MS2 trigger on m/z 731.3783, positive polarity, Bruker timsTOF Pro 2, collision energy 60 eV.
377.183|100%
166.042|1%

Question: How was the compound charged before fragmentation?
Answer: [2M+Na]+
Question: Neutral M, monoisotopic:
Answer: 354.1943
Question: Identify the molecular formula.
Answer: C21H26N2O3
Question: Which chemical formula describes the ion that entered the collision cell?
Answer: C42H52N4NaO6+
Question: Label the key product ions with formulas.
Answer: 377.183 C21H26N2NaO3+
